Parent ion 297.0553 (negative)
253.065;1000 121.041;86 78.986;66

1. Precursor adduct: [M-H]-
2. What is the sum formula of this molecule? C12H14N2O5S
3. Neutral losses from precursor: CO2 (carbon dioxide) to 253.065
4. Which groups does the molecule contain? carboxylic acid, amide, sulfone, pyridine
5. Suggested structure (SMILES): CC1(NC(=O)c2cccc(C(=O)O)n2)CCS(=O)(=O)C1
6. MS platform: Bruker timsTOF Pro 2
7. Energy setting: stepped 20/40/60 eV
8. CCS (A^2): 173.3
